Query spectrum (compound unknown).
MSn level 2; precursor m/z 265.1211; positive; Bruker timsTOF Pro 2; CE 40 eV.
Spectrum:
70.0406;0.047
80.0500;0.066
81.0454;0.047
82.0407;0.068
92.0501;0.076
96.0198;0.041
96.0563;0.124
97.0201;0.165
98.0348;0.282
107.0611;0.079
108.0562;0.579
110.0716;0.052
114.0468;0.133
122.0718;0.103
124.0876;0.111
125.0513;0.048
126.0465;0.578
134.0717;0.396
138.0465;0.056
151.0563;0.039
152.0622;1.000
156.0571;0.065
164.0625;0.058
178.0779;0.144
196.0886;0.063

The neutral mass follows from [M+H]+ as 265.1211 - 1.0073 = 264.1138 Da.
Candidates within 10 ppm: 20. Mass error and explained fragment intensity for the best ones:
C11H13FN6O +1.3 ppm, 100%
C18H16O2 -4.6 ppm, 88%
C9H18FN4O2P -5.0 ppm, 84%
C14H12N6 +5.6 ppm, 94%
C14H12N6 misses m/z 97.0201; C11H13FN6O gets it as C4H2FN2+.
C11H13FN6O explains the most fragment signal, so it is taken as the formula (+1.3 ppm, 8 rings plus double bonds).
Product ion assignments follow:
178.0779 C9H9FN3+, loss of C2H5N3O
152.0622 C7H7FN3+, loss of C4H7N3O
134.0717 C7H8N3+, loss of C4H6FN3O
126.0465 C5H5FN3+, loss of C6H9N3O
122.0718 C6H8N3+, loss of C5H6FN3O
114.0468 C4H5FN3+, loss of C7H9N3O
98.0348 C3H4N3O+, loss of C8H10FN3
97.0201 C4H2FN2+, loss of C7H12N4O
80.0500 C5H6N+, loss of C6H8FN5O
Our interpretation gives 5-fluoro-N-{[(2R,5S)-5-(1H-1,2,4-triazol-5-yl)oxolan-2-yl]methyl}pyrimidin-2-amine (C11H13FN6O): Fc1cnc(NCC2CCC(c3ncn[nH]3)O2)nc1
Configuration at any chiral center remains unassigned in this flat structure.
